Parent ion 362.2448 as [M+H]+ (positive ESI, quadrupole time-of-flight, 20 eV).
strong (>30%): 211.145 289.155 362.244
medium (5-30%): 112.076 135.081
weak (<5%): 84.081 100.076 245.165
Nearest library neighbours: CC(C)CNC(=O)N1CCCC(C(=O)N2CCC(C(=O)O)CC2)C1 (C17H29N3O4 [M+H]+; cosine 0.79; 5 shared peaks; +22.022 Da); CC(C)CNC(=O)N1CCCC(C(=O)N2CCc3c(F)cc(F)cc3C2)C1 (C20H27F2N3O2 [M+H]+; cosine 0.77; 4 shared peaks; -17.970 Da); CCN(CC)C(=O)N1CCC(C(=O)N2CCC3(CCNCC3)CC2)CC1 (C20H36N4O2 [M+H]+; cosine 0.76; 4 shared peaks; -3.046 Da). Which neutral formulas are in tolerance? C17H32FN3O4 (-0.4 ppm), C13H31N9OS (+0.8 ppm), C20H31N3O3 (+2.7 ppm), C10H29F2N9O3 (+3.8 ppm), C25H31NO (-8.4 ppm); 20 CHNOPSFCl formulas within 10 ppm. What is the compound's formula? C20H31N3O3. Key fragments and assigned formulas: 289.155 C16H21N2O3+; 245.165 C15H21N2O+; 211.145 C11H19N2O2+; 135.081 C9H11O+; 112.076 C6H10NO+; 100.076 C5H10NO+. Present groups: amide, methoxy, urea, benzene ring, piperidine. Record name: N1,N1-diethyl-N3-[2-(2-methoxyphenyl)ethyl]piperidine-1,3-dicarboxamide. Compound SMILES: CCN(CC)C(=O)N1CCCC(C(=O)NCCc2ccccc2OC)C1.
